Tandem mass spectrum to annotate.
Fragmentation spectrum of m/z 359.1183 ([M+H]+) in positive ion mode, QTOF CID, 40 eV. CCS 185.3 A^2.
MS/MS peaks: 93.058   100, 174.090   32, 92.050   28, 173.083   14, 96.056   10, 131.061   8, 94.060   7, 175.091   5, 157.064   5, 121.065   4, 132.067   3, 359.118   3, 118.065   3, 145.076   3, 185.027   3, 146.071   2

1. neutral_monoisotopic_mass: 358.1100
2. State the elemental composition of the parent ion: C17H19N4O3S+
3. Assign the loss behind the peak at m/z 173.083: C8H10O3S
4. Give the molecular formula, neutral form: C17H18N4O3S
5. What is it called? 4-ethoxy-N-{1-[(pyridin-2-yl)methyl]-1H-pyrazol-3-yl}benzene-1-sulfonamide
6. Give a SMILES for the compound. CCOc1ccc(S(=O)(=O)Nc2ccn(Cc3ccccn3)n2)cc1
